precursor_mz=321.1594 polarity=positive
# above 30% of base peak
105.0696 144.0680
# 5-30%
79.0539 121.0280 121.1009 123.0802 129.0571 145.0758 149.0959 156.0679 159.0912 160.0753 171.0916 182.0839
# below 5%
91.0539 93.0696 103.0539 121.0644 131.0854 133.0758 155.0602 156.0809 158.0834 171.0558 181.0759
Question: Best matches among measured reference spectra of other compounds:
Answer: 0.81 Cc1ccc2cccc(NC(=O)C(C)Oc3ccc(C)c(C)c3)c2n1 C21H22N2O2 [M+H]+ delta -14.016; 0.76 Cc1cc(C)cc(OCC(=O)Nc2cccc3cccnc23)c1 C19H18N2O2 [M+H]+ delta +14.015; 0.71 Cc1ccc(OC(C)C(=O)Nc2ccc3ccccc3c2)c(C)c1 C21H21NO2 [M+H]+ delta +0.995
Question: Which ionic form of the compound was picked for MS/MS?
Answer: [M+H]+
Question: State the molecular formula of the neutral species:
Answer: C20H20N2O2
Question: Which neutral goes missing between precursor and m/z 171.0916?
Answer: C9H10O2
Question: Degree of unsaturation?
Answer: 12
Question: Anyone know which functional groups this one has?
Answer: amide, benzene ring, pyridine
Question: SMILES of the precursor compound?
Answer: Cc1ccc(OC(C)C(=O)Nc2cccc3cccnc23)c(C)c1
Question: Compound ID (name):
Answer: 2-(2,4-dimethylphenoxy)-N-(8-quinolinyl)propanamide
Question: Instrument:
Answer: Orbitrap ID-X
Question: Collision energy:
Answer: NCE 60
